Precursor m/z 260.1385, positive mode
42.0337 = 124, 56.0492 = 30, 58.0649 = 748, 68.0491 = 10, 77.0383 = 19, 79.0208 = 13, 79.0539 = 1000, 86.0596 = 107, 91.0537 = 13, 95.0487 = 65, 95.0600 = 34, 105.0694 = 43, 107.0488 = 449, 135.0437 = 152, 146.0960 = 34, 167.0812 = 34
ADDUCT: [M+H]+
CANDIDATE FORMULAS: C9H18ClN7 (0.0 ppm), C14H17N3O2 (-3.3 ppm), C6H19ClFN7O (-4.4 ppm); 6 CHNOPSFCl formulas within 5 ppm
FORMULA: C14H17N3O2
FRAGMENTS: 146.0960 C10H12N+, 135.0437 C8H7O2+, 107.0488 C7H7O+, 105.0694 C8H9+, 86.0596 C4H8NO+, 79.0539 C6H7+, 58.0649 C3H8N+, 42.0337 C2H4N+
GROUPS: carboxylic acid, tertiary amine, benzene ring, pyrazole
SMILES: C(C(=O)O)(c1ccccc1)N(C)CCn1cccn1
INSTRUMENT: Orbitrap ID-X
COLLISION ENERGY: NCE 60
